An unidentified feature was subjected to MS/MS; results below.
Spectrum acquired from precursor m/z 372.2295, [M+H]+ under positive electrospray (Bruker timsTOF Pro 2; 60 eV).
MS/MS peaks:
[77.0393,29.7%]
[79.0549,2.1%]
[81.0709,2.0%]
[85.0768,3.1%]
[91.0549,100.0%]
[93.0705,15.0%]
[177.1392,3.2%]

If [M+H]+ is correct, the neutral compound is 372.2295 - 1.0073 = 371.2222 Da.
Formula: C21H29N3O3, +3.6 ppm, RDBE 9 (one of 41 candidates at 10 ppm).
Product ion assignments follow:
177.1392 C11H17N2+, loss of C10H13NO3
93.0705 C7H9+, loss of C14H21N3O3
91.0549 C7H7+, loss of C14H23N3O3; benzyl/tropylium
85.0768 C4H9N2+, loss of C17H21NO3
77.0393 C6H5+, loss of C15H25N3O3; phenyl
These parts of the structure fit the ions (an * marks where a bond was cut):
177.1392 *N1CCN(Cc2ccccc2)CC1
93.0705 *Cc1ccccc1
91.0549 *Cc1ccccc1
85.0768 *N1CCN(*)CC1
Compound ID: N-[2-(4-benzylpiperazin-1-yl)-2-oxoethyl]-6-oxaspiro[2.5]octane-1-carboxamide; molecular formula C21H29N3O3; SMILES O=C(NCC(=O)N1CCN(Cc2ccccc2)CC1)C1CC12CCOCC2
